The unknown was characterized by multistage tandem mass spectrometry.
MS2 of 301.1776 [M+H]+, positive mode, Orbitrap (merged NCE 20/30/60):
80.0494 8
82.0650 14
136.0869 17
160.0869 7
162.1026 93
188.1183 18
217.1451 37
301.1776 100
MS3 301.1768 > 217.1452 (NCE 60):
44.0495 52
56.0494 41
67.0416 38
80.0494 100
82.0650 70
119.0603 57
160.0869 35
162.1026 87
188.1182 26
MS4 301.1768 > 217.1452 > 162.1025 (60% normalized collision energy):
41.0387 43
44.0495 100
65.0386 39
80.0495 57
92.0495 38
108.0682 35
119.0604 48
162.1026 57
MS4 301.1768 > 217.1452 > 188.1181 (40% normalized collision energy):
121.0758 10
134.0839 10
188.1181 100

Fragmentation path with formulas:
C15H21N6O+ -(C3H4N2O)-> C12H17N4+ -(C3H5N)-> C9H12N3+
C15H21N6O+ -(C3H4N2O)-> C12H17N4+ -(CH3N)-> C11H14N3+
FORMULA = C15H20N6O
SMILES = Cc1nc(CN2CCN(c3ccc(C4CC4)nn3)CC2)no1
